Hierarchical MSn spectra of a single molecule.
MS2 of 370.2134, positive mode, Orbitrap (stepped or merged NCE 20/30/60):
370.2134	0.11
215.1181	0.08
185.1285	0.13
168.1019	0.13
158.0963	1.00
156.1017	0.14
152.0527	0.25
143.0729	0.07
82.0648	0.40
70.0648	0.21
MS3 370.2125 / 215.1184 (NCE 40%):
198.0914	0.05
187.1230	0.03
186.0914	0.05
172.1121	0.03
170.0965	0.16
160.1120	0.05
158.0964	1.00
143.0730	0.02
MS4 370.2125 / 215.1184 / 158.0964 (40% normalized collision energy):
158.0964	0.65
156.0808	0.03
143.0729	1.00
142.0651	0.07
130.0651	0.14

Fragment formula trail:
C21H28N3O3+, minus C8H13NO2 gives C13H15N2O+, minus C2H3NO gives C11H12N+
Question: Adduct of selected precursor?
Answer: [M+H]+
Question: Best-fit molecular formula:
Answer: C21H27N3O3
Question: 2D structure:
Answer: CCc1cccc2c(CC(=O)N3CCC4(CC3)NC(=O)C(CC)O4)c[nH]c12
